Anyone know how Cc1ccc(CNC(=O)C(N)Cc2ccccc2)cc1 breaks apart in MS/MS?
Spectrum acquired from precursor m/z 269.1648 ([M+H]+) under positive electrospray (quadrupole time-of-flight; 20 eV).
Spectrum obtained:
s 30-100%: 105.0708 [C8H9+]	120.0816 [C8H10N+] | m 5-30%: 224.1442 [C16H18N+] | w 0-5%: 103.0552 [C8H7+]	122.0975 [C8H12N+]	269.1656 [C17H21N2O+]
Ion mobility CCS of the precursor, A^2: 169.6
